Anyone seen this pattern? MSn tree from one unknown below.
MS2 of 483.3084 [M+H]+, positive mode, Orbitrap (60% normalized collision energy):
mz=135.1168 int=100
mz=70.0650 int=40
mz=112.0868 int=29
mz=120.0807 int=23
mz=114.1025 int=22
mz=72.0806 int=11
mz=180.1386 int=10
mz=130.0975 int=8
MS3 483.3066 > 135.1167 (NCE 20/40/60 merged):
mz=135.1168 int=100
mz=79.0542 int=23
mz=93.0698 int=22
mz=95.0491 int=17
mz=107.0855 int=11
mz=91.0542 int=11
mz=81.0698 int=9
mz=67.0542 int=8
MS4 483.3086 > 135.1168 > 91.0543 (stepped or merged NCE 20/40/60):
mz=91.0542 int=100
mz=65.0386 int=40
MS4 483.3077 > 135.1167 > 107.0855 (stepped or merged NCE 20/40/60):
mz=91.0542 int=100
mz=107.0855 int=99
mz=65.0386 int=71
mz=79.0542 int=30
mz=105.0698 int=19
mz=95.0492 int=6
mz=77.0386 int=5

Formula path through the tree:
C26H39N6O3+ -(C16H24N6O3)-> C10H15+ -(C3H8)-> C7H7+
C26H39N6O3+ -(C16H24N6O3)-> C10H15+ -(C2H4)-> C8H11+
Q: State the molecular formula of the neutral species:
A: C26H38N6O3
Q: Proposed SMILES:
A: NC(=O)C(Cc1ccccc1)NC(=O)C(CCCN=C(N)N)NC(=O)C12CC3CC(CC(C3)C1)C2
